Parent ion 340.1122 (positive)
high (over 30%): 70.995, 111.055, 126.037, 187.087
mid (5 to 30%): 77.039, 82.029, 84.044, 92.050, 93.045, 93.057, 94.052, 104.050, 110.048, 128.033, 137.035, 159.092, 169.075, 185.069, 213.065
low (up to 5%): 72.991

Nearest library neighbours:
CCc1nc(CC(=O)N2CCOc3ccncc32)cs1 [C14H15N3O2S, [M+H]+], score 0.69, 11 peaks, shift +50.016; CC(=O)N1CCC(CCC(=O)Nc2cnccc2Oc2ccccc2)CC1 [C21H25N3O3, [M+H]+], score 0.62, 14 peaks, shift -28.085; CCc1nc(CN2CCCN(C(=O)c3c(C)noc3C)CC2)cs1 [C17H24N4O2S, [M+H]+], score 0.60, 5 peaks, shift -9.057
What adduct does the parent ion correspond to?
[M+H]+
Which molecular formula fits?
C18H17N3O2S
Diagnostic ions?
77.039 = phenyl
Suggested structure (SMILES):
CCc1nc(CC(=O)Nc2cnccc2Oc2ccccc2)cs1
Any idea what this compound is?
2-(2-ethyl-1,3-thiazol-4-yl)-N-(4-phenoxypyridin-3-yl)acetamide
MS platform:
Bruker timsTOF Pro 2
Energy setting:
60 eV
Collision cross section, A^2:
179.8
